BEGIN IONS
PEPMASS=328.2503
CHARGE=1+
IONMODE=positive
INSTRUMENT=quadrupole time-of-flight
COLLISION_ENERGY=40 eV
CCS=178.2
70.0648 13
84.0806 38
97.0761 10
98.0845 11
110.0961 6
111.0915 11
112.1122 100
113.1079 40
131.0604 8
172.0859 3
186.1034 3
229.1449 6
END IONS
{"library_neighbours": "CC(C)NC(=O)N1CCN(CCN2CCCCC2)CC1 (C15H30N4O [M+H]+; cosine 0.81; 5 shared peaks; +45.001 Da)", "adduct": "[M+H]+", "formula": "C19H29N5", "fragments": "131.0604 C8H7N2+, 113.1079 C6H13N2+, 112.1122 C7H14N+, 111.0915 C6H11N2+, 98.0845 C5H10N2+, 97.0761 C5H9N2+, 84.0806 C5H10N+, 70.0648 C4H8N+", "groups": "tertiary amine, benzene ring, piperazine, pyrrolidine, imidazole", "smiles": "C1CN(CCC2CCCN2C)CCN1Cc1nc2ccccc2[nH]1"}
